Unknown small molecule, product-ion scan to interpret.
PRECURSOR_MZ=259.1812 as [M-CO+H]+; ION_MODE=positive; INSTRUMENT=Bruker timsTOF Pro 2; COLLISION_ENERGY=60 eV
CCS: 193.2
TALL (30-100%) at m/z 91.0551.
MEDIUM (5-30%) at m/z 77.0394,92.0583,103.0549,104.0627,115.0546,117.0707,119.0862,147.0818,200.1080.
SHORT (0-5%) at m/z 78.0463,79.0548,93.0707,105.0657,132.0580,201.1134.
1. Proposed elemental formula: C17H22N2O2
2. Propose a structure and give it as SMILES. O=C(NCC1CC=CCC1)NC1c2ccccc2CC1O
